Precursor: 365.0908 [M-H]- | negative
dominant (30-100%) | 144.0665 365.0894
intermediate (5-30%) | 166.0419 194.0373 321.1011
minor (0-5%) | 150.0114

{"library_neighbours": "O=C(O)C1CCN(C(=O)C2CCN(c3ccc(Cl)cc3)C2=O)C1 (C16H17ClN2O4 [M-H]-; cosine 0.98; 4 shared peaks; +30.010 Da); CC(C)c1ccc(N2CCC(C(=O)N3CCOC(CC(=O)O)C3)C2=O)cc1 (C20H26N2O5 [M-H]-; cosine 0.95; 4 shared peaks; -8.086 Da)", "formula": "C17H19ClN2O5", "precursor_ion": "C17H18ClN2O5-", "smiles": "O=C(O)CC1CN(C(=O)C2CCN(c3ccc(Cl)cc3)C2=O)CCO1", "instrument": "Bruker timsTOF Pro 2", "collision_energy": "20/40/60 eV combined", "ccs": "193.1"}
